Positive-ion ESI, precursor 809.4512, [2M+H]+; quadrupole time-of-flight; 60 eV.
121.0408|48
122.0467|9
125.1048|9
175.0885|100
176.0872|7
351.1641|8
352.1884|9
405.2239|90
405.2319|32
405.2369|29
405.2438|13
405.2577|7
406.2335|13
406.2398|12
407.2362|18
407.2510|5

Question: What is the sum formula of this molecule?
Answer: C24H28N4O2
Question: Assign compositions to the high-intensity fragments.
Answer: 175.0885 C10H11N2O+; 121.0408 C6H5N2O+
Question: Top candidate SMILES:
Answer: COc1ccc2[nH]cc(C3CCN(C(=O)c4ccc(NCC5CC5)nc4)CC3)c2c1
